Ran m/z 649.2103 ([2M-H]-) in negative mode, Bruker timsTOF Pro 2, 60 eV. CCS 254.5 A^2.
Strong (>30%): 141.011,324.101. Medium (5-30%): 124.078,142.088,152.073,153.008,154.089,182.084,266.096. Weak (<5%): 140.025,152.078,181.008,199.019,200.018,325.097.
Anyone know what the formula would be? C16H20ClNO4. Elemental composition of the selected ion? C32H39Cl2N2O8-. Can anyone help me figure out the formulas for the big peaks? 324.101 C16H19ClNO4-, 266.096 C14H17ClNO2-, 142.088 C7H12NO2-, 141.011 C7H6ClO-, 124.078 C7H10NO-. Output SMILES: Cc1cc(Cl)ccc1OCC(=O)NC1CCC(C(=O)O)CC1. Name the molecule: 4-[2-(4-chloro-2-methylphenoxy)acetamido]cyclohexane-1-carboxylic acid.
